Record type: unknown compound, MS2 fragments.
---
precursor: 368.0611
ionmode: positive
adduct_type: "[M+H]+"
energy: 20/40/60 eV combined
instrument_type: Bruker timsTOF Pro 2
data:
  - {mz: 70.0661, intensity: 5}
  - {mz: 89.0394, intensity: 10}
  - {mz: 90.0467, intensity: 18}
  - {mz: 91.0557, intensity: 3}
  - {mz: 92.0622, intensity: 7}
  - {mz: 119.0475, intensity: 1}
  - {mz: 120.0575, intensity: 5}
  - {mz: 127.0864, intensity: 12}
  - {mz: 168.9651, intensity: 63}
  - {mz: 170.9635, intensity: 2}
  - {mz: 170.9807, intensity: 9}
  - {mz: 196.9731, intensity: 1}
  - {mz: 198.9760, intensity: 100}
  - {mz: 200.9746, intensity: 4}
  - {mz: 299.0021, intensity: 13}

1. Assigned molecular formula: C15H18BrN3O3
2. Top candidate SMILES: COc1ccc(Br)cc1CNC(=O)N1CC(=O)N(C2CC2)C1
